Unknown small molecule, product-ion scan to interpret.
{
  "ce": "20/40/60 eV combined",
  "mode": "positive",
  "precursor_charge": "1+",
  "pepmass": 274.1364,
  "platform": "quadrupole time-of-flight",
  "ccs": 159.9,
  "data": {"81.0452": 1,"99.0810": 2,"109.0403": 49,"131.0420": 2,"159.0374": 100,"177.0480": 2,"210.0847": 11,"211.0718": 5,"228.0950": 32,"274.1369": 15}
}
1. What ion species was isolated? [M+H]+
2. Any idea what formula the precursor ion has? C12H18F2N3O2+
3. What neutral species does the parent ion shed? C2H6O (ethanol) to 228.0950
4. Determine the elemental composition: C12H17F2N3O2
5. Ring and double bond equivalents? 5
6. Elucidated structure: CCOC1CC(NC(=O)c2cc(C)n(C(F)F)n2)C1
